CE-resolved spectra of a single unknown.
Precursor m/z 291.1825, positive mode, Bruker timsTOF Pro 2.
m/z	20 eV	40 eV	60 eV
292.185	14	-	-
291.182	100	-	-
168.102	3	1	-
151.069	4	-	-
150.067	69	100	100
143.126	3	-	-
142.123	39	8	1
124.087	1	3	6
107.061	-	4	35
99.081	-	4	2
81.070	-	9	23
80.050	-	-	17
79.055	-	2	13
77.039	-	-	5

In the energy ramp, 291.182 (C15H23N4O2+) starts as the base peak and 150.067 (C7H8N3O+) ends as it.
{"adduct": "[M+H]+", "formula": "C15H22N4O2", "smiles": "Cc1cc(NC(=O)N2CCOC3(CCCC3)C2)nnc1C"}
